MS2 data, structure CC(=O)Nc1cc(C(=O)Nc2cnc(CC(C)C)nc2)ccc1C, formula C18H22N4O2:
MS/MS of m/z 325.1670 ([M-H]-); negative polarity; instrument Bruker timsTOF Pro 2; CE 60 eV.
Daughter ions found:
# Dominant, > 30 %
107.0492	150.1036 [C8H12N3-]
# Intermediate, 5–30 %
147.0686	134.0359 [C6H4N3O-]	173.0723 [C10H9N2O-]	267.0901 [C14H11N4O2-]	106.0661 [C7H8N-]
# Minor, ≤ 5 %
222.0917
CCS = 191.3
